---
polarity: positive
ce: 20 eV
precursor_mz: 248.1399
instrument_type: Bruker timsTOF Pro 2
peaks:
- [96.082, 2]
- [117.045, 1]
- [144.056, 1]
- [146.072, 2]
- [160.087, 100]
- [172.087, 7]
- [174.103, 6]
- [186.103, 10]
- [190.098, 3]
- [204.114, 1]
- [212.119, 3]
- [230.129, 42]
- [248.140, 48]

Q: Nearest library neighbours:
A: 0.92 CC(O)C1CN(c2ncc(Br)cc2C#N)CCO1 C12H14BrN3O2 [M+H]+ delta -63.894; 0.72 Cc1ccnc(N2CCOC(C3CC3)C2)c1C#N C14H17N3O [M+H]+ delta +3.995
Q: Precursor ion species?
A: [M+H]+
Q: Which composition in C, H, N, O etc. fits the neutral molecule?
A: C13H17N3O2
Q: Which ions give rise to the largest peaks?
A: 230.129 C13H16N3O+, 212.119 C13H14N3+, 186.103 C11H12N3+, 174.103 C10H12N3+, 172.087 C10H10N3+, 160.087 C9H10N3+
Q: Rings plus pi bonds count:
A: 7
Q: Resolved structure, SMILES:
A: Cc1nc(N2CCOC(C(C)O)C2)ccc1C#N
